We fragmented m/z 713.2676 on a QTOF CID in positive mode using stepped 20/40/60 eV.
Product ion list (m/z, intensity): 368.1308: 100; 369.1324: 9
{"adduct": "[2M+Na]+", "formula": "C19H23NO3S"}
